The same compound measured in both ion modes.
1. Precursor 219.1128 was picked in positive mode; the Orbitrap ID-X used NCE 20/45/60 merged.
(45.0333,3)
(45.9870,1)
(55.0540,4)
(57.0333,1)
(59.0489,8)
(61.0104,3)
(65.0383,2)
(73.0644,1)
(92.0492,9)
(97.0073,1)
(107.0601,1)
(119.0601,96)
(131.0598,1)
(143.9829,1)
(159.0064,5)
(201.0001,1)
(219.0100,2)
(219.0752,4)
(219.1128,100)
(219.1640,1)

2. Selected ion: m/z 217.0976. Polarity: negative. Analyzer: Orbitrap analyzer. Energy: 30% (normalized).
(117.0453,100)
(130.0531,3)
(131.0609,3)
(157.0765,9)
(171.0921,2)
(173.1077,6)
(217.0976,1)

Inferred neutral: 218.1055 from 219.1128 as [M+H]+; 218.1049 from 217.0976 as [M-H]-
Formula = C12H14N2O2
Fragments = from the [M+H]+ precursor, 119.0601 C7H7N2+, 59.0489 C3H7O+, 55.0540 C4H7+
Smiles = CC(C)C(C(=O)O)n1cnc2ccccc21
